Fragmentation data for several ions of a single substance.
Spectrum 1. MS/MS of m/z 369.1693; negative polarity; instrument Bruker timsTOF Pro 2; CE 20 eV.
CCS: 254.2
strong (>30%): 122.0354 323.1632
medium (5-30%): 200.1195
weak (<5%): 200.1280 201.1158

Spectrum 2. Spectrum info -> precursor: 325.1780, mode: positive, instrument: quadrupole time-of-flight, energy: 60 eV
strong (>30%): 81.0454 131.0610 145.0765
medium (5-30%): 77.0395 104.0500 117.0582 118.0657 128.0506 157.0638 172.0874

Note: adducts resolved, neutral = 324.1711 from 369.1693 as [M+HCOO]-, 324.1707 from 325.1780 as [M+H]+.
Q: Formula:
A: C17H20N6O
Q: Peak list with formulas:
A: from the [M+H]+ precursor, 145.0765 C9H9N2+; 131.0610 C8H7N2+; 118.0657 C8H8N+; 104.0500 C7H6N+; 81.0454 C4H5N2+
Q: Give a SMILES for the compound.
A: N#Cc1ccccc1N1CCCN(C(=O)NCc2cc[nH]n2)CC1
